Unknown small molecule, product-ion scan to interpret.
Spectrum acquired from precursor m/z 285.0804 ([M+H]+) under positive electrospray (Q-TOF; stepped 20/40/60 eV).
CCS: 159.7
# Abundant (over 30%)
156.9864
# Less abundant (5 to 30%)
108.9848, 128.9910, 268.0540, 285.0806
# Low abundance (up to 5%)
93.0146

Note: [M+H]+ assumed; M = 285.0804 - 1.0073 = 284.0731 Da.
Formula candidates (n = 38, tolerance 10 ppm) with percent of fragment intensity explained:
C13H14ClFN2O2 +1.2 ppm, 100%
C12H14FN2O3P +1.8 ppm, 100%
C9H15F2N2O4P -2.2 ppm, 100%
C10H15ClF2N2O3 -2.8 ppm, 100%
Tie-break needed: C13H14ClFN2O2 = C12H14FN2O3P on fragment coverage. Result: C13H14ClFN2O2 (+1.2 ppm, RDBE 7).
Given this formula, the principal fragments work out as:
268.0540 C13H12ClFNO2+, loss of ammonia (H3N)
156.9864 C7H3ClFO+, loss of C6H12N2O
128.9910 C6H3ClF+, loss of C7H12N2O2
Our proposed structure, CC1CN(C(=O)c2ccc(Cl)cc2F)CC1C(N)=O, matches the formula C13H14ClFN2O2.
